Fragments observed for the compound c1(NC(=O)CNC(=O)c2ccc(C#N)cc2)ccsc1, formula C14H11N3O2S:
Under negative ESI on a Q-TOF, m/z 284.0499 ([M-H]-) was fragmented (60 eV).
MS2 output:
96.9995 193 C4H3NS-
98.0069 277 C4H4NS-
102.0350 999 C7H4N-
114.0370 39 C5H8NS-
Collision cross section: 174.9
